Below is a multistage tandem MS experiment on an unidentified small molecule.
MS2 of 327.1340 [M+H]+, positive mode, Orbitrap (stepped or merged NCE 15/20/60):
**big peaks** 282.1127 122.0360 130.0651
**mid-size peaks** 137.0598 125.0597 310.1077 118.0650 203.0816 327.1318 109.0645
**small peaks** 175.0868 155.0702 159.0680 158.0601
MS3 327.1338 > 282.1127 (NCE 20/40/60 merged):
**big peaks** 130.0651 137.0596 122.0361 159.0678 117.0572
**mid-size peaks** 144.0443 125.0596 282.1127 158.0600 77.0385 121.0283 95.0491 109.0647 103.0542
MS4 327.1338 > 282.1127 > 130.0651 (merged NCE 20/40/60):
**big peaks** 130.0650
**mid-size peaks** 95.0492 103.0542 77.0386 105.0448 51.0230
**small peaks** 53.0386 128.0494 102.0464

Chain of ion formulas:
C18H19N2O4+ -(CH3NO)-> C17H16NO3+ -(C8H8O3)-> C9H8N+
1. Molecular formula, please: C18H18N2O4
2. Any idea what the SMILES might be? COc1ccccc1OCC(=O)N1c2ccccc2CC1C(N)=O
